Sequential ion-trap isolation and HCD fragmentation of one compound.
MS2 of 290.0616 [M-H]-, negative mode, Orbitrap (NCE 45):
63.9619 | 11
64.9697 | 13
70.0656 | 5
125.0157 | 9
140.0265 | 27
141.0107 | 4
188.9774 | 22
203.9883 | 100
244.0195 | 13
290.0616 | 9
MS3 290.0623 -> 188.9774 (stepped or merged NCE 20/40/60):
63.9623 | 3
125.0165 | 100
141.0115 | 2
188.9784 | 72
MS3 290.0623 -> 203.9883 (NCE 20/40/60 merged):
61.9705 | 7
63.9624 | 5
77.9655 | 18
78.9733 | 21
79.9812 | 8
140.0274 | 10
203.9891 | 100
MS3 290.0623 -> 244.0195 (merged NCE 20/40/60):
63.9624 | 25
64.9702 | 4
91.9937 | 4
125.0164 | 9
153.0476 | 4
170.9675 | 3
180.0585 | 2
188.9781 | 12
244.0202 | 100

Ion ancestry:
C12H17ClNO3S- -(C5H11NO)-> C7H6ClO2S-
C12H17ClNO3S- -(C5H10O)-> C7H7ClNO2S-
C12H17ClNO3S- -(C2H6O)-> C10H11ClNO2S-
{"formula": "C12H18ClNO3S", "smiles": "CCC(CCO)NS(=O)(=O)c1cccc(Cl)c1C"}
